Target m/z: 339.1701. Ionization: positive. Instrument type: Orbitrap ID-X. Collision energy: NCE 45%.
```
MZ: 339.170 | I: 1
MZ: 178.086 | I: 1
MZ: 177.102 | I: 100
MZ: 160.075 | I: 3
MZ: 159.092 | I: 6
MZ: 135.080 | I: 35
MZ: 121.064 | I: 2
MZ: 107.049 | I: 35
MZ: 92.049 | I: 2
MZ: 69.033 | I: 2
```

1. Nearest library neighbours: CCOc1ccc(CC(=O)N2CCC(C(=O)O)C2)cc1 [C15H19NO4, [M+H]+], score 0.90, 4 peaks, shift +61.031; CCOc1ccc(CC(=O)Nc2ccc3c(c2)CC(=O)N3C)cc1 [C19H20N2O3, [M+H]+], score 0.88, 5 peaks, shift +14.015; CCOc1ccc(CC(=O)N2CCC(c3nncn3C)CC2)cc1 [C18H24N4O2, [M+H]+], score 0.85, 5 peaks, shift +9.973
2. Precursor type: [M+H]+
3. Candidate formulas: C20H22N2O3 (-0.6 ppm), C11H24FN6O3P (-1.0 ppm), C17H26ClF3O (+1.2 ppm), C12H26N4O5S (+1.3 ppm); 21 CHNOPSFCl formulas within 5 ppm
4. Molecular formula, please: C20H22N2O3
5. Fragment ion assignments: 177.102 C10H13N2O+; 160.075 C10H10NO+; 159.092 C10H11N2+; 135.080 C9H11O+; 107.049 C7H7O+
6. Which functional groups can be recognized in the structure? amide; lactam; benzene ring
7. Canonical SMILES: CCOc1ccc(CC(=O)Nc2cccc(N3CCCC3=O)c2)cc1
